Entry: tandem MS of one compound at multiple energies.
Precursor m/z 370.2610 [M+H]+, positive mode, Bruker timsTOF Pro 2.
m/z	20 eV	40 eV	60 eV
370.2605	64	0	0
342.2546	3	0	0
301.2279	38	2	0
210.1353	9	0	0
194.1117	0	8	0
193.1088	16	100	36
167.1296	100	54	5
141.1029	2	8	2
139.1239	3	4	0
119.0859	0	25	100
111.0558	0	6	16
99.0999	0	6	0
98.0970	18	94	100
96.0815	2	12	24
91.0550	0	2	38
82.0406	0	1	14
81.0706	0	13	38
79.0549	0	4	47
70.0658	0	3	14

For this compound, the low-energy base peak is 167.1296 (C8H15N4+) and the high-energy base peak is 98.0970 (C6H12N+).
FRAGMENTS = 301.2279 C19H29N2O+; 193.1088 C9H13N4O+; 167.1296 C8H15N4+; 119.0859 C9H11+; 111.0558 C5H7N2O+; 98.0970 C6H12N+; 96.0815 C6H10N+; 91.0550 C7H7+
FORMULA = C21H31N5O
SMILES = c1cc(CC)ccc1C(C)(C)CNC(=O)N1CCCC(Cn2ccnn2)C1
